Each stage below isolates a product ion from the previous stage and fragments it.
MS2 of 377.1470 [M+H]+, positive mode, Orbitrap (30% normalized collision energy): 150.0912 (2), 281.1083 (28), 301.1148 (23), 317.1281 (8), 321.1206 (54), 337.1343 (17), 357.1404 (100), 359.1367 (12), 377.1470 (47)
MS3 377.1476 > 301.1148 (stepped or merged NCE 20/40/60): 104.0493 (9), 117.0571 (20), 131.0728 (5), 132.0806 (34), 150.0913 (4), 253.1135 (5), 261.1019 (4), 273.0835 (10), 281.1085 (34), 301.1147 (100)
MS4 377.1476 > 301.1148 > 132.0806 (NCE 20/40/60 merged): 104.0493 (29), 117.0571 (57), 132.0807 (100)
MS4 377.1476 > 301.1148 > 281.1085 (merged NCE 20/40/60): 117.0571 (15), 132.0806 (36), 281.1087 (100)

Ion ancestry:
C20H20F3N2O2+ -(C3H5FO)-> C17H15F2N2O+ -(C8H5F2NO)-> C9H10N+
C20H20F3N2O2+ -(C3H5FO)-> C17H15F2N2O+ -(FH)-> C17H14FN2O+
formula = C20H19F3N2O2
smiles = CCC(=O)N1CCCc2ccc(NC(=O)c3ccccc3C(F)(F)F)cc21
